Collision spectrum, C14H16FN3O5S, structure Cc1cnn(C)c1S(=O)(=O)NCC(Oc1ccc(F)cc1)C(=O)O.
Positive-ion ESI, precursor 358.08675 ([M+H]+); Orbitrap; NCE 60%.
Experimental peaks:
| m/z | rel. int. | ion |
|---|---|---|
| 54.03367 | 37 |  |
| 55.04149 | 11 |  |
| 56.04932 | 13 |  |
| 68.04927 | 20 |  |
| 95.06026 | 77 | C5H7N2+ |
| 97.07591 | 35 | C5H9N2+ |
| 109.04478 | 42 | C7H6F+ |
| 109.07600 | 100 |  |
| 111.05527 | 19 |  |
| 123.09166 | 20 |  |
| 125.03972 | 13 | C7H6FO+ |
| 130.06516 | 17 |  |
| 132.08084 | 28 |  |
| 138.10269 | 15 |  |
| 148.07591 | 14 |  |
| 153.06604 | 31 |  |
